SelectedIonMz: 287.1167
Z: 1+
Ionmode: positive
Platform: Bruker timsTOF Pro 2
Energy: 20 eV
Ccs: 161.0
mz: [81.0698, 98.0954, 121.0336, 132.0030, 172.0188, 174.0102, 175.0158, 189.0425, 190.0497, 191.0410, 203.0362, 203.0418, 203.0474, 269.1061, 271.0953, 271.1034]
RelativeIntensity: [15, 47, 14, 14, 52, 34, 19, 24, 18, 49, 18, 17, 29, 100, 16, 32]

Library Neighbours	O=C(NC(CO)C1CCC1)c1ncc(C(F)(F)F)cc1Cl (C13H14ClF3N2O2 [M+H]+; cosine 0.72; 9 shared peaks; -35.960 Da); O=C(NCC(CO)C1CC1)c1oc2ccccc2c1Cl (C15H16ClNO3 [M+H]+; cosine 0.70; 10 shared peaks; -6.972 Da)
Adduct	[M+H]+
Candidate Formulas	C10H22O7S (+2.8 ppm), C13H19ClN2O3 (+3.5 ppm), C11H15FN4O4 (+5.9 ppm), C13H19ClF4 (-6.0 ppm); 32 CHNOPSFCl formulas within 10 ppm
Formula	C13H19ClN2O3
Fragments	269.1061 C13H18ClN2O2+; 190.0497 C10H8NO3+; 189.0425 C7H10ClN2O2+; 98.0954 C6H12N+; 81.0698 C6H9+
Neutral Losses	H2O (water) to 269.1061
Smiles	C(CC1(O)CCC1)NC(=O)CCc1c(C)noc1Cl
Name	3-(5-chloro-3-methyl-1,2-oxazol-4-yl)-N-[2-(1-hydroxycyclobutyl)ethyl]propanamide
